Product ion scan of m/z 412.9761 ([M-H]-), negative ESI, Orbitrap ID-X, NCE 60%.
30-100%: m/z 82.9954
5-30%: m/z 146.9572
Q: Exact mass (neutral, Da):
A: 413.9836
Q: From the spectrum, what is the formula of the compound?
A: C15H14N2O4S4
Q: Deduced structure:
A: Cc1cccc(NS(=O)(=O)c2cccs2)c1NS(=O)(=O)c1cccs1
